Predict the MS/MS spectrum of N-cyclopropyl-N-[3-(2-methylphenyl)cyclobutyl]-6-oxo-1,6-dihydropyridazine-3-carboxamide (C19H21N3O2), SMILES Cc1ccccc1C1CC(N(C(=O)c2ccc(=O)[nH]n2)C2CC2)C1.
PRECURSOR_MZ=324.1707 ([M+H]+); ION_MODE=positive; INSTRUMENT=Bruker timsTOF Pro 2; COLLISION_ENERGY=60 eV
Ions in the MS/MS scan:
- S (30-100%): 91.054 [C7H7+],105.070 [C8H9+],115.055 [C9H7+],128.062 [C10H8+],129.070 [C10H9+],130.078 [C10H10+]
- M (5-30%): 77.039 [C6H5+],79.054 [C6H7+],95.025 [C4H3N2O+],103.055 [C8H7+],117.070 [C9H9+],127.054 [C10H7+]
